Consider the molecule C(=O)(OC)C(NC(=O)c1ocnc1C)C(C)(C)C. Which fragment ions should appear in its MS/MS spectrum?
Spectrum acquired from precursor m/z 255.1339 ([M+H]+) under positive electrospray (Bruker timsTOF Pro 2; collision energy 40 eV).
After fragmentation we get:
mass/charge	Height	assignment
69.070	0.06	C5H9+
82.029	0.24	C4H4NO+
83.037	0.04	C4H5NO+
84.044	1.00	C4H6NO+
86.097	0.35	C5H12N+
97.077	0.03	C5H9N2+
110.024	0.64	C5H4NO2+
112.076	0.04	C6H10NO+
124.075	0.04	C7H10NO+
126.055	0.02	C6H8NO2+
127.050	0.11	C5H7N2O2+
135.067	0.02
152.094	0.02
195.113	0.47	C10H15N2O2+
